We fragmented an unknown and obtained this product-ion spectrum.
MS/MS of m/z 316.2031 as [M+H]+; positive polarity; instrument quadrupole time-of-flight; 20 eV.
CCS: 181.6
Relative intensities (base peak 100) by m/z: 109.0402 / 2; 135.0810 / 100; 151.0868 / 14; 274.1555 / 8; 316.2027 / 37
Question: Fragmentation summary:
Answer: 274.1555 C15H20N3O2+, 151.0868 C8H11N2O+, 135.0810 C9H11O+
Question: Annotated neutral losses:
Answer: C3H6 (propene) to 274.1555
Question: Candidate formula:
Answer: C18H25N3O2
Question: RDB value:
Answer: 8
Question: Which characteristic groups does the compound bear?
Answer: amide; methoxy; benzene ring; pyrazole
Question: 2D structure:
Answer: COc1ccc(CN(C)C(=O)c2cn(C(C)C)nc2C)cc1C
Question: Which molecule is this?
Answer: N-[(4-methoxy-3-methylphenyl)methyl]-N,3-dimethyl-1-(propan-2-yl)-1H-pyrazole-4-carboxamide
